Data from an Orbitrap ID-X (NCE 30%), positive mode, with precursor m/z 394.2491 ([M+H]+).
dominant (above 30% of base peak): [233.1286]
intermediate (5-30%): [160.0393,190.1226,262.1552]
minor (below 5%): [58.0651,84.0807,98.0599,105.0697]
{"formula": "C24H31N3O2", "precursor_ion": "C24H32N3O2+", "smiles": "CCN(CC)C(=O)c1ccc(CNC(=O)N2CC(C)(C)C2c2ccccc2)cc1"}
